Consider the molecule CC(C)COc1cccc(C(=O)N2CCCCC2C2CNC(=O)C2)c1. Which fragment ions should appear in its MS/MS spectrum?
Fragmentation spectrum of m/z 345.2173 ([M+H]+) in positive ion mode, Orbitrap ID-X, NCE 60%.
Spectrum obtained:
strong (>30%): 111.0439 121.0283 [C7H5O2+]
medium (5-30%): 65.0385 [C5H5+] 177.0910 [C11H13O2+]
weak (<5%): 57.0698 [C4H9+]
